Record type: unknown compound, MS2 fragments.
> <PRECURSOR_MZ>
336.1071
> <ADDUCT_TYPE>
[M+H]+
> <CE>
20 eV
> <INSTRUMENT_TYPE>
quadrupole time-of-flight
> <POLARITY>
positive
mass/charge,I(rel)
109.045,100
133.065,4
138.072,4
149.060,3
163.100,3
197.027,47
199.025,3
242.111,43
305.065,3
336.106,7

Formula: C17H18FNO3S
Smiles: CN(Cc1cccc(F)c1)S(=O)(=O)c1ccc2c(c1)CCCO2
